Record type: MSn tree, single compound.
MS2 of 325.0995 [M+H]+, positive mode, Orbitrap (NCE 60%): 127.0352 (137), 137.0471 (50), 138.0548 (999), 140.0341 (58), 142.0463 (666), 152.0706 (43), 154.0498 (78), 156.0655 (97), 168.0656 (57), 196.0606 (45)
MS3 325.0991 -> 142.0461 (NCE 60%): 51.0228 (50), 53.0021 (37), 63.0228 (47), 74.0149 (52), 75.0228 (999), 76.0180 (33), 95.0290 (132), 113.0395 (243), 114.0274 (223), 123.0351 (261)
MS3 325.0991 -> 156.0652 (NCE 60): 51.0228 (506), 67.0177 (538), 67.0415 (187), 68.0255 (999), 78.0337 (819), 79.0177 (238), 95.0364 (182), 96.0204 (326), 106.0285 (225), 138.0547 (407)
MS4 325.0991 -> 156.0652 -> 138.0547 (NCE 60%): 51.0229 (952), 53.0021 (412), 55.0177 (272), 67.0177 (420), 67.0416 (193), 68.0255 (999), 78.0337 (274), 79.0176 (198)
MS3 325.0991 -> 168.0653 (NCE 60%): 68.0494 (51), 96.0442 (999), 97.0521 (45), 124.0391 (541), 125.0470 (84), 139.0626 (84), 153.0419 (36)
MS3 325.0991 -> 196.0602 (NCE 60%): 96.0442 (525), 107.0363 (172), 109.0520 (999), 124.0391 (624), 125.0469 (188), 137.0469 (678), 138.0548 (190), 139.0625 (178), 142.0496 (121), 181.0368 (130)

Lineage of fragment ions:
C15H15F2N2O4+ -(C8H9NO4)-> C7H6F2N+
C15H15F2N2O4+ -(C8H5F2NO)-> C7H10NO3+ -(H2O)-> C7H8NO2+
C15H15F2N2O4+ -(C7H5F2NO)-> C8H10NO3+
C15H15F2N2O4+ -(C6H5F2N)-> C9H10NO4+
{"formula": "C15H14F2N2O4", "smiles": "COc1cn(CC(=O)Nc2ccc(F)cc2F)c(CO)cc1=O"}
